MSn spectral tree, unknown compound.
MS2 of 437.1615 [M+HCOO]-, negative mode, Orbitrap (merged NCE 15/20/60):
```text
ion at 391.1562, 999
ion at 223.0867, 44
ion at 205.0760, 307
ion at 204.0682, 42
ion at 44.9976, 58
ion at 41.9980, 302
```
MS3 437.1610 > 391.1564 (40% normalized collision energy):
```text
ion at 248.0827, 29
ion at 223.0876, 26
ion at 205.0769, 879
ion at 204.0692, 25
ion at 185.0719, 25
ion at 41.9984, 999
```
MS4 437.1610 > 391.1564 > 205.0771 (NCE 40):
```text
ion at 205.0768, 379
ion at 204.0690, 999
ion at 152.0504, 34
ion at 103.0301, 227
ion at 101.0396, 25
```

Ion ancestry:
C26H21N4O3- -(CH2O2)-> C25H19N4O- -(C11H10N2O)-> C14H9N2-
{"formula": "C25H20N4O", "class": "Quinolines and derivatives / Quinoline carboxamides", "smiles": "O=C(NCCc1c[nH]c2ccccc12)c1cc(-c2cccnc2)nc2ccccc12"}
